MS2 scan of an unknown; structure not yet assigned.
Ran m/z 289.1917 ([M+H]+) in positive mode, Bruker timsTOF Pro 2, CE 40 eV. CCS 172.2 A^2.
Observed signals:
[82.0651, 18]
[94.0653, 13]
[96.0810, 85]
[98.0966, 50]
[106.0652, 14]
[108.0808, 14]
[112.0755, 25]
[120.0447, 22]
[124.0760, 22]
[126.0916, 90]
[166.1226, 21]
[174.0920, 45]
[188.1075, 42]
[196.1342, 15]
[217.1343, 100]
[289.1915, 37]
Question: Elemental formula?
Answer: C17H24N2O2
Question: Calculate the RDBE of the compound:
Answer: 7
Question: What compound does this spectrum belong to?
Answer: 1-[(3-methyloxetan-3-yl)methyl]-N-phenylpiperidine-4-carboxamide
Question: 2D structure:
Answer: CC1(CN2CCC(C(=O)Nc3ccccc3)CC2)COC1
